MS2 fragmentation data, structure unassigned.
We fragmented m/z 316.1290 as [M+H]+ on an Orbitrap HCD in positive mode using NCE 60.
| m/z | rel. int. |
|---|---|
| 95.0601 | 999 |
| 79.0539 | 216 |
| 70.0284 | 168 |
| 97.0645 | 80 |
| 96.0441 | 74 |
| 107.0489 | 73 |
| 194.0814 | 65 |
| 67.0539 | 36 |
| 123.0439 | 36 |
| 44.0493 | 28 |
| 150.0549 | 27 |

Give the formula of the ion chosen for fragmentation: C16H18N3O4+. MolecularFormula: C16H17N3O4. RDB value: 10. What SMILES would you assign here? O=C1C2C3CCC(O3)C2C(=O)N1C(C)C(=O)Nc1ccncc1.
